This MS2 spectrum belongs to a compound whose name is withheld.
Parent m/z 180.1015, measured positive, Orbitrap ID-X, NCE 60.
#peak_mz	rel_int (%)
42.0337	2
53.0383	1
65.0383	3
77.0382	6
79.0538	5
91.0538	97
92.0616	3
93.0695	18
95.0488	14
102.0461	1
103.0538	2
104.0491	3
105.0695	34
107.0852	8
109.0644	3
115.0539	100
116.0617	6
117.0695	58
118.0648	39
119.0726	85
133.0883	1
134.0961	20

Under [M+H]+, neutral M equals 180.1015 - 1.0073 = 179.0942 Da.
Even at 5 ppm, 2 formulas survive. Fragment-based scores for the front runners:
C10H13NO2 -2.3 ppm, 80%
C5H14ClN5 +2.5 ppm, 0%
m/z 91.0538 fits C7H7+ from C10H13NO2 but has no sub-formula in C5H14ClN5.
Fragment-based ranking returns C10H13NO2; error = -2.3 ppm, RDBE = 5.
Breaking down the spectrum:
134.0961 C9H12N+, loss of formic acid (or H2O + CO) (CH2O2)
119.0726 C8H9N+, loss of C2H5O2
118.0648 C8H8N+, loss of C2H6O2
117.0695 C9H9+, loss of CH5NO2
115.0539 C9H7+, loss of CH7NO2
107.0852 C8H11+, loss of C2H3NO2
105.0695 C8H9+, loss of glycine (C2H5NO2)
93.0695 C7H9+, loss of C3H5NO2
91.0538 C7H7+, loss of C3H7NO2; benzyl/tropylium
Fragment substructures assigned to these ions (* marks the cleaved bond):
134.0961 *C(N)Cc1cccc(C)c1
119.0726 *c1cccc(CC(*)N)c1
118.0648 *c1cccc(CC(*)N)c1
117.0695 *C(*)Cc1cccc(C)c1
Assigned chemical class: Organic acids and derivatives > Carboxylic acids and derivatives
Here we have 3-Methyl-L-phenylalanine, C10H13NO2, whose SMILES is c1ccc(CC(N)C(=O)O)cc1C.
